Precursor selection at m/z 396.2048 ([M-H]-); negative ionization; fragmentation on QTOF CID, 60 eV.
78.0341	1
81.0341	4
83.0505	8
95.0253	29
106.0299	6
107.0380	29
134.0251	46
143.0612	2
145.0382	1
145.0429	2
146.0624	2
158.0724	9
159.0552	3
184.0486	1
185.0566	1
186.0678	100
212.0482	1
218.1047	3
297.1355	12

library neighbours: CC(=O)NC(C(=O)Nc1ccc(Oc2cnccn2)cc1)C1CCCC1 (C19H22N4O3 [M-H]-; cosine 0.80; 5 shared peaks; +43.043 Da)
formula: C21H27N5O3
precursor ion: C21H26N5O3-
smiles: c1(NC(=O)C2CCCN(C(=O)NCC(C)C)C2)ccc(Oc2ncccn2)cc1
